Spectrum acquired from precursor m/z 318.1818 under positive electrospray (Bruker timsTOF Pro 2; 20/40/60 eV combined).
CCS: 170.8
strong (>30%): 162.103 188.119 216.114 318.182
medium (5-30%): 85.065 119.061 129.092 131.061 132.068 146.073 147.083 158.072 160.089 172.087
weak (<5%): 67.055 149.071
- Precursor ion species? [M+H]+
- Composition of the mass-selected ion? C17H24N3O3+
- Which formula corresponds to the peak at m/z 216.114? C12H14N3O+
- Formula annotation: C17H23N3O3
- Connectivity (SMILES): CC(OCC1CCCO1)C(=O)N(C)c1nc2ccccc2n1C
